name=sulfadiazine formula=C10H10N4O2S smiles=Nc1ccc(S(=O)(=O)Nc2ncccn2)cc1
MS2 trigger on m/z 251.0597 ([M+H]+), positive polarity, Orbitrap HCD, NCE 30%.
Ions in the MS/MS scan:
**large (>30%)** 92.0493 96.0555 108.0443 156.0115
**medium (5-30%)** 94.0650 110.0600 185.0825
**small (<5%)** 68.0493 251.0604
